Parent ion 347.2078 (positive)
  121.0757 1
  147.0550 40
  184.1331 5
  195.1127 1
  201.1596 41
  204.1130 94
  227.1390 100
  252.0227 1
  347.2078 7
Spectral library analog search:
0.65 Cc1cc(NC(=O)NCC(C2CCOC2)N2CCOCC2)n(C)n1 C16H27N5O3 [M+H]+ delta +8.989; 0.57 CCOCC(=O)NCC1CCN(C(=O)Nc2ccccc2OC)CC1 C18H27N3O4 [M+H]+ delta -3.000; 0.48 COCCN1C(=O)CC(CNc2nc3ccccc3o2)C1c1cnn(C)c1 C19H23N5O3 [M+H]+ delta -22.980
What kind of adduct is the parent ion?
[M+H]+
What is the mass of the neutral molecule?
346.2005
State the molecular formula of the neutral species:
C18H26N4O3
Which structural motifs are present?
ester, amide, methoxy, tertiary amine, piperidine
Deduced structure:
c1c(C(=O)NCCCN2CCC(C(=O)OC)CC2)[nH]c2ccn(C)c12
MS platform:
Orbitrap ID-X
CE:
30% (normalized)
